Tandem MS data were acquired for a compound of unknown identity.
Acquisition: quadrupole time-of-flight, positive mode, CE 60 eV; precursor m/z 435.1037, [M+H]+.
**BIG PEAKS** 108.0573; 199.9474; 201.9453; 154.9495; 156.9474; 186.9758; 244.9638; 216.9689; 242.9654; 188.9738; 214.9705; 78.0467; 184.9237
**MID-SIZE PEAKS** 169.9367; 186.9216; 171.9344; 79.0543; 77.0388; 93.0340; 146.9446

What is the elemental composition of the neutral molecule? C19H23BrN4O3. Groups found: amide; methoxy; benzene ring; piperidine; aryl bromide. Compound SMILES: COc1cc(C(=O)N2CCC(c3n[nH]c(C4CC4)n3)CC2)cc(OC)c1Br.
